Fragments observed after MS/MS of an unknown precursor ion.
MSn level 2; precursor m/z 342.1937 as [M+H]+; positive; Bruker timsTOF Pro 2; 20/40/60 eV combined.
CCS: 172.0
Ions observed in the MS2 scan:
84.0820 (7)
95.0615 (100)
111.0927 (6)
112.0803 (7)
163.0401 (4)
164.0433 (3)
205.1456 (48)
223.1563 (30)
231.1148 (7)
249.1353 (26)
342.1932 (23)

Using [M+H]+, the arithmetic 342.1937 - 1.0073 gives 341.1864 Da for M.
formula_candidates=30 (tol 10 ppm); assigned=C18H23N5O2; error=+3.7 ppm; rdbe=10
Interpretation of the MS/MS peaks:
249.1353 C12H17N4O2+, loss of C6H7N
223.1563 C11H19N4O+, loss of C7H5NO
205.1456 C11H17N4+, loss of C7H7NO2
95.0615 C5H7N2+, loss of C13H17N3O2
84.0820 C5H10N+, loss of C13H14N4O2; tetrahydropyridinium (piperidine type)
Suggested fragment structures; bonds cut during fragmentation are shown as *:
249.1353 *C(=O)N1CCCC(C(=O)NCc2cc(C)n[nH]2)C1
223.1563 *N1CCCC(C(=O)NCc2cc(C)n[nH]2)C1
95.0615 *Cc1cc(C)n[nH]1
84.0820 *C1CCCN(*)C1
The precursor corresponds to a C18H23N5O2 species with structure Cc1cc(CNC(=O)C2CCCN(C(=O)Nc3ccccc3)C2)[nH]n1.
